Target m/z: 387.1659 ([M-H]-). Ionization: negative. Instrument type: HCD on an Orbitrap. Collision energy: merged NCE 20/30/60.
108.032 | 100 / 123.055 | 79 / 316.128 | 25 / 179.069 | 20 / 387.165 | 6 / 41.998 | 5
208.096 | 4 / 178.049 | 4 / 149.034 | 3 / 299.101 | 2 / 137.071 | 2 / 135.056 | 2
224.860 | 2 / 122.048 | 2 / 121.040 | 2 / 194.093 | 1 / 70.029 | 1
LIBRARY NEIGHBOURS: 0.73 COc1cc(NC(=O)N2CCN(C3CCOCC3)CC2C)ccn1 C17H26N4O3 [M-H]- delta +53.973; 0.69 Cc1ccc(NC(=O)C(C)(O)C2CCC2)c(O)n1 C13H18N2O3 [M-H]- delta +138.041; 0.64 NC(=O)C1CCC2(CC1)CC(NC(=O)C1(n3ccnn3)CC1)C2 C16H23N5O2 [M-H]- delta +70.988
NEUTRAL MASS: 388.1747
FORMULA: C19H24N4O5
SMILES: CCNC(=O)Nc1ccc(OCC(=O)NCc2cc(OC)cc(OC)c2)nc1
NAME: N-[(3,5-DIMETHOXYPHENYL)METHYL]-2-({5-[(ETHYLCARBAMOYL)AMINO]PYRIDIN-2-YL}OXY)ACETAMIDE
